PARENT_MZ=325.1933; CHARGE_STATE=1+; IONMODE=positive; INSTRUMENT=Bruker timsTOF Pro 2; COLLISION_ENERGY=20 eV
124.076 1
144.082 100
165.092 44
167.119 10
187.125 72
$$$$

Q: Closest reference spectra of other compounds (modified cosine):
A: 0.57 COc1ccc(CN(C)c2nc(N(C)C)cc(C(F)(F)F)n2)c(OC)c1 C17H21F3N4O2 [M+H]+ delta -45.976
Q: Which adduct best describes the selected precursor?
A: [M+H]+
Q: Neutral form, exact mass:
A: 324.1849
Q: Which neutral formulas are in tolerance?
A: C17H25FN2O3 (+3.4 ppm), C17H25F5 (-5.0 ppm), C25H24 (-5.5 ppm), C10H22F2N8O2 (+8.2 ppm); 29 CHNOPSFCl formulas within 10 ppm
Q: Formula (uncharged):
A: C17H25FN2O3
Q: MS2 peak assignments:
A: 187.125 C9H16FN2O+, 144.082 C7H11FNO+
Q: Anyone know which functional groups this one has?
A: methoxy, urea, benzene ring, piperidine
Q: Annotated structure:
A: COc1ccc(C(C)NC(=O)N2CCCC(C)(F)C2)c(OC)c1
